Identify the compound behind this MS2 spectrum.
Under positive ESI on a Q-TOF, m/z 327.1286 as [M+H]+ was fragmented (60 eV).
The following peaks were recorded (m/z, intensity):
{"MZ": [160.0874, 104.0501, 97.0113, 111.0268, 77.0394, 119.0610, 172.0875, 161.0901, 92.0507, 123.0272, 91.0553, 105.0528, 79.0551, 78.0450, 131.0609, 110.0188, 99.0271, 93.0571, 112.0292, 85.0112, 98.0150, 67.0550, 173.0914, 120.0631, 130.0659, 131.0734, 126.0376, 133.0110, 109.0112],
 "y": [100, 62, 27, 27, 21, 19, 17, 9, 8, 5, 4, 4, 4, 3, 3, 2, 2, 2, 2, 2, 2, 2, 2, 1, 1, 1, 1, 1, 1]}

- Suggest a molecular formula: C17H18N4OS
- Assigned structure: Cc1nc(-c2ccccc2)n(CC(=O)NCCc2cccs2)n1
